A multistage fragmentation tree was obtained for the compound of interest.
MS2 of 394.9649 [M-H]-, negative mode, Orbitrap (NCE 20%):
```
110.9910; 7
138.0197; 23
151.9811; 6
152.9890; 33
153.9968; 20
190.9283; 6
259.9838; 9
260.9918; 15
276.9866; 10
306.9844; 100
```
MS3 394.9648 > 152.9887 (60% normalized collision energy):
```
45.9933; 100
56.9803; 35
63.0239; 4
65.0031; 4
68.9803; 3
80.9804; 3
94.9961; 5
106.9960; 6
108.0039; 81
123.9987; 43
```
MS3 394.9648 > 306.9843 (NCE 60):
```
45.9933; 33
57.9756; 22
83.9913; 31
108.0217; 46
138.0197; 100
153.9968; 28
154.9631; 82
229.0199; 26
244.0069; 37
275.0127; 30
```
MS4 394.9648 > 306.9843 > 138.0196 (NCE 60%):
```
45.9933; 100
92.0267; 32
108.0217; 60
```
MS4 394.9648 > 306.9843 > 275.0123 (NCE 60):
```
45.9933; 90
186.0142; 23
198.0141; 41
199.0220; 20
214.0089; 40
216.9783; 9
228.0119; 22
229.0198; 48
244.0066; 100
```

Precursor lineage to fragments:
C14H7N2O8S2- -(C8H4NO6S)-> C6H3NO2S-
C14H7N2O8S2- -(C2O4)-> C12H7N2O4S2- -(C6H3NOS2)-> C6H4NO3-
C14H7N2O8S2- -(C2O4)-> C12H7N2O4S2- -(S)-> C12H7N2O4S-
1. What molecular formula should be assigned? C14H8N2O8S2
2. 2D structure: O=C(O)c1cc(SSc2ccc([N+](=O)[O-])c(C(=O)O)c2)ccc1[N+](=O)[O-]
